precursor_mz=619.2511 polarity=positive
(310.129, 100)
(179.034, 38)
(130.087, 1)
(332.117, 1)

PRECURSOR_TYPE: [2M+H]+
Neutral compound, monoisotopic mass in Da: 309.1212
Predicted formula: C15H19NO6
Which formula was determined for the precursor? C30H39N2O12+
Structure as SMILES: COC1CN(C(=O)c2cccc(OCC(=O)O)c2)CC1OC
MS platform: Bruker timsTOF Pro 2
Energy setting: 40 eV
CCS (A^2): 234.2
